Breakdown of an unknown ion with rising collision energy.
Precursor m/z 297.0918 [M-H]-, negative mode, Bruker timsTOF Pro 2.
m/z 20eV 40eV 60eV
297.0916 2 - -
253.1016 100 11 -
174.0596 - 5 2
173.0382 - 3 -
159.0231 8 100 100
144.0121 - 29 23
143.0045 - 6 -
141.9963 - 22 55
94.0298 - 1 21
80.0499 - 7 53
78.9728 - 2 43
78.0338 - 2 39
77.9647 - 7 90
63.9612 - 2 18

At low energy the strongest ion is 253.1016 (C12H17N2O2S-), but at high energy 159.0231 (C5H7N2O2S-) outgrows it.
fragments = 253.1016 C12H17N2O2S-; 159.0231 C5H7N2O2S-; 144.0121 C5H6NO2S-; 141.9963 C5H4NO2S-; 94.0298 C5H4NO-; 80.0499 C5H6N-; 78.9728 HNO2S-; 78.0338 C5H4N-
formula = C13H18N2O4S
smiles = Cn1cc(S(=O)(=O)NCC2CC=CCC2)cc1C(=O)O
